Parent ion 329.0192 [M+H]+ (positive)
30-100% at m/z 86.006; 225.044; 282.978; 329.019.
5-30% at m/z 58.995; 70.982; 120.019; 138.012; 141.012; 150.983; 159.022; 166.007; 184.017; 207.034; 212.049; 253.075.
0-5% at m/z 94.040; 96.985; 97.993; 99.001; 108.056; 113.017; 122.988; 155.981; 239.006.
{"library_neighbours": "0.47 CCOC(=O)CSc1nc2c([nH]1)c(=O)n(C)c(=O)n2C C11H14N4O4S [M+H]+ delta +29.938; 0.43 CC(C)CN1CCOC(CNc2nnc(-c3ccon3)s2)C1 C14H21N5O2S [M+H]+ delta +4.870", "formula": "C11H12N4O2S3", "precursor_ion": "C11H13N4O2S3+", "fragments": "282.978 C9H7N4OS3+; 239.006 C8H7N4OS2+; 155.981 C5H4N2S2+; 141.012 C5H5N2OS+; 99.001 C3H3N2S+; 97.993 C3H2N2S+; 96.985 C3HN2S+", "rdbe": "8", "smiles": "CCOC(=O)c1cnc(SC)nc1Sc1nnc(C)s1", "name": "ethyl 2-(methylsulfanyl)-4-[(5-methyl-1,3,4-thiadiazol-2-yl)sulfanyl]-5-pyrimidinecarboxylate", "instrument": "Orbitrap ID-X, MSn scans merged into one pseudo-MS2", "collision_energy": "merged NCE 20/30/40/60"}
